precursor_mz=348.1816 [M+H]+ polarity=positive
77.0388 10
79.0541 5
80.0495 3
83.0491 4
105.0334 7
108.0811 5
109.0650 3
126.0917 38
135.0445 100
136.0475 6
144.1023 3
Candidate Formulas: C20H29NS2 (+0.5 ppm), C15H21F4N5 (+2.9 ppm), C19H25NO5 (+3.0 ppm), C9H27Cl2N9O (+8.0 ppm); 36 CHNOPSFCl formulas within 10 ppm
Formula: C19H25NO5
Precursor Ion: C19H26NO5+
Smiles: CC(C)OC(=O)CC1CCCN(C(=O)Cc2ccc3c(c2)OCO3)C1
Instrument: Bruker timsTOF Pro 2
Collision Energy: 60 eV
Ccs: 182.1
